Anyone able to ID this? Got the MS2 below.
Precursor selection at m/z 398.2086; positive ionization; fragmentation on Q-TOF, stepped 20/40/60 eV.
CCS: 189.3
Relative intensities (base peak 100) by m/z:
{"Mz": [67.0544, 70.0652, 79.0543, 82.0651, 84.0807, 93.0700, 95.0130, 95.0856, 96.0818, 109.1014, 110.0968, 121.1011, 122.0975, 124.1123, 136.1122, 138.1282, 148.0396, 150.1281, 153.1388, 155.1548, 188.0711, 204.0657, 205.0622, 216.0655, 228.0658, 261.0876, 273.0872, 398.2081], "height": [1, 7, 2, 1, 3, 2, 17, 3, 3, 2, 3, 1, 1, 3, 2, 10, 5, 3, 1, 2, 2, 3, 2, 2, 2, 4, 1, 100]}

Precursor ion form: [M+H]+. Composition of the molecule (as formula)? C22H27N3O4. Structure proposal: c1(NC(=O)c2ccco2)cccc(OCC(=O)N2CCCC3CNCCCC32)c1.
